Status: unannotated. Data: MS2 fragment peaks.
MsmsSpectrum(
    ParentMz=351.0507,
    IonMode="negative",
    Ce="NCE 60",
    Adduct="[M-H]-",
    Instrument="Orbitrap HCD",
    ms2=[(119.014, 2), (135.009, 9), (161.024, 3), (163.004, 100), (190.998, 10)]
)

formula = C19H12O7
np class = Shikimates and Phenylpropanoids / Coumarins / Simple coumarins
smiles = COc1cc2cc(Oc3ccc4ccc(=O)oc4c3)c(=O)oc2cc1O
name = Daphnoretin
reported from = Wikstroemia indica, Stellera chamaejasme, Securigera varia, Edgeworthia chrysantha, among others
